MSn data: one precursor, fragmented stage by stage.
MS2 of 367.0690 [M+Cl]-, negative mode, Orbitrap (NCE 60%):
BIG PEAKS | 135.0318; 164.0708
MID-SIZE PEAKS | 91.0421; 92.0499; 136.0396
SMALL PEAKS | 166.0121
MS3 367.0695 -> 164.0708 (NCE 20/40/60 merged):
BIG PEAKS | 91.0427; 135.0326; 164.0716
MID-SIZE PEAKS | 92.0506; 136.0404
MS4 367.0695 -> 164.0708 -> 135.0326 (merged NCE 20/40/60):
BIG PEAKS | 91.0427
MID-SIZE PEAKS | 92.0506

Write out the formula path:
C17H17ClFN2O2S- -(C8H7ClFNS)-> C9H10NO2- -(C2H5)-> C7H5NO2-
{"formula": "C17H17FN2O2S", "smiles": "CCOC(=O)c1ccc(NC(=S)NCc2ccc(F)cc2)cc1"}
